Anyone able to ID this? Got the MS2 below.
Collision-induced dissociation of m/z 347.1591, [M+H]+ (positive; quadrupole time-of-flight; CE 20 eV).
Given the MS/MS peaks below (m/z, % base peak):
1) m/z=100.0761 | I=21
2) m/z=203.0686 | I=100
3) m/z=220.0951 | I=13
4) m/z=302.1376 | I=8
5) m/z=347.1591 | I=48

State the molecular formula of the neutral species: C16H21F3N2O3
Molecule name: (2S,4S)-4-methoxy-N-{[4-methyl-2-(2,2,2-trifluoroethoxy)phenyl]methyl}pyrrolidine-2-carboxamide
Proposed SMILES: c1(OCC(F)(F)F)cc(C)ccc1CNC(=O)C1CC(OC)CN1
